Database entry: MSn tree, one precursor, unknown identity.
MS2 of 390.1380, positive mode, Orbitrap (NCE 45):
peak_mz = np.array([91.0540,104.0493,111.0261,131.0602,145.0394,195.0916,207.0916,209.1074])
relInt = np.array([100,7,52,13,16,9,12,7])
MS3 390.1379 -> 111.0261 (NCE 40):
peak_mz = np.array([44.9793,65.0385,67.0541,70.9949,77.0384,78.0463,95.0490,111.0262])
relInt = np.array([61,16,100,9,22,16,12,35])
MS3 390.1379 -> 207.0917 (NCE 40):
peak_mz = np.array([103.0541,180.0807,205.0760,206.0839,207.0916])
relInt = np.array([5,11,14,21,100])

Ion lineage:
C21H20N5OS+ -(C15H13N5O)-> C6H7S+
adduct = [M+H]+
formula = C21H19N5OS
smiles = O=C(NCCc1cccs1)c1nnn(Cc2ccccc2)c1-c1ccncc1
